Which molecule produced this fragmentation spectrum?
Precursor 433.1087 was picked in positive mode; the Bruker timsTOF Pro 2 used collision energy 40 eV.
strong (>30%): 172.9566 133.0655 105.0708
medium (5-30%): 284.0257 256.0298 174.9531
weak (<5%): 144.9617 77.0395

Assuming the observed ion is [M+H]+, M is 433.1087 - 1.0073 = 432.1014 Da.
Accurate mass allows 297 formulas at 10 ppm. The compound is C22H22Cl2N2O3 (+1.6 ppm, 12 rings plus double bonds).
Fragment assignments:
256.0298 C12H12Cl2NO+, loss of C10H11NO2
172.9566 C7H3Cl2O+, loss of C15H20N2O2
133.0655 C9H9O+, loss of C13H14Cl2N2O2
105.0708 C8H9+, loss of C14H14Cl2N2O3
These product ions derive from O=C(NCc1ccc2c(c1)COC2)C1CCCN(C(=O)c2ccc(Cl)c(Cl)c2)C1, molecular formula C22H22Cl2N2O3.
